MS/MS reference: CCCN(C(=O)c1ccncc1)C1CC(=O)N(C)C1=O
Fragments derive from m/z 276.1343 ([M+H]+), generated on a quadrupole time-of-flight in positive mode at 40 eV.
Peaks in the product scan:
78.035 : 11 C5H4N+; 79.042 : 89 C5H5N+; 80.050 : 100 C5H6N+; 96.045 : 11 C5H6NO+; 106.029 : 20 C6H4NO+; 107.037 : 29 C6H5NO+; 108.044 : 10 C6H6NO+; 112.040 : 15 C5H6NO2+; 121.077 : 10 C7H9N2+; 123.056 : 21 C6H7N2O+; 135.056 : 24 C7H7N2O+; 147.056 : 45 C8H7N2O+; 165.103 : 21 C9H13N2O+; 169.098 : 10 C8H13N2O2+; 175.051 : 60 C9H7N2O2+; 188.083 : 12 C10H10N3O+
